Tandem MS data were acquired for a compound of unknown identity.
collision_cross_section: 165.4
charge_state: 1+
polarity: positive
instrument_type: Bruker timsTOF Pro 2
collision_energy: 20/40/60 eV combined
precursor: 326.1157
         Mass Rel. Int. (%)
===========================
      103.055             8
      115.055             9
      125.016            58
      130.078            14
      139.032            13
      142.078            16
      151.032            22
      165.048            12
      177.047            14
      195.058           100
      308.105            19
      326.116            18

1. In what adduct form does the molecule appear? [M+H]+
2. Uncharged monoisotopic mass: 325.1081
3. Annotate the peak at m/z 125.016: C7H6Cl+
4. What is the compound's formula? C16H20ClNO4
5. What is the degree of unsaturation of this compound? 7
6. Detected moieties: carboxylic acid; amide; benzene ring; aryl chloride
7. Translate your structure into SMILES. CC(CNC(=O)C1(c2ccccc2Cl)CCOCC1)C(=O)O
